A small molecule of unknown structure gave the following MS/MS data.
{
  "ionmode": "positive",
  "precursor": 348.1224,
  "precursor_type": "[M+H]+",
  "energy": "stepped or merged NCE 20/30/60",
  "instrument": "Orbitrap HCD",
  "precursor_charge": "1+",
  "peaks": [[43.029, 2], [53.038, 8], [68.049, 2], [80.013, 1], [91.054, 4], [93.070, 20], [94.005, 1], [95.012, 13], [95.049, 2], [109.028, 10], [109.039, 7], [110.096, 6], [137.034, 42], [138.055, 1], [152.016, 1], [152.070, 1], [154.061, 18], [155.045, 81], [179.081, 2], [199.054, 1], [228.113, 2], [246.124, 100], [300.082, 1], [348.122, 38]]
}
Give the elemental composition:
C16H18ClN5O2
Please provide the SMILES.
Cn1nc(C(=O)N2C3CCC2CC(n2cc(Cl)cn2)C3)ccc1=O
